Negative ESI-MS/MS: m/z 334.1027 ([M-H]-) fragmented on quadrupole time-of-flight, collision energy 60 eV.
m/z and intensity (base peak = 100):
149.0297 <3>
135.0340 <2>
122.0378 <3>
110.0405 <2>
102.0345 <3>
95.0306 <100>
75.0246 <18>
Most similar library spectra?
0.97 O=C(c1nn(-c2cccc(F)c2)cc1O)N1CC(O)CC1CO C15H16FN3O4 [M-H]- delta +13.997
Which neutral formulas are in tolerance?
C16H18FN3O2S (-1.2 ppm), C11H19ClFN7S (+1.4 ppm), C19H17N3OS (+2.2 ppm), C10H24Cl2FN5S (-4.1 ppm), C12H18FN3O7 (-8.7 ppm); 68 CHNOPSFCl formulas within 10 ppm
Give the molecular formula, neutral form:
C16H18FN3O2S
Structure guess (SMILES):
c1ccc(F)cc1-n1cc(O)c(C(=O)N2CCCC2CSC)n1
